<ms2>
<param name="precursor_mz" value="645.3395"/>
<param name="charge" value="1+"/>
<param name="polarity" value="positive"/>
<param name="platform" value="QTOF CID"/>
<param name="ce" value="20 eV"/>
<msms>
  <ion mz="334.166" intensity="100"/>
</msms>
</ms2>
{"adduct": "[2M+Na]+", "neutral_mass": "311.1746", "formula": "C17H21N5O", "rdbe": "10"}
